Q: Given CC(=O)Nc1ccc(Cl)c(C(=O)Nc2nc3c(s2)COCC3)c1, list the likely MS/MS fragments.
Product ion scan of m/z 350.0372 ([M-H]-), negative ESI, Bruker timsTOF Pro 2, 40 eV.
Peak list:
150.9973 64 C6H3N2OS-
241.0298 100
243.0318 9
284.0505 39 C14H10N3O2S-
CCS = 203.3
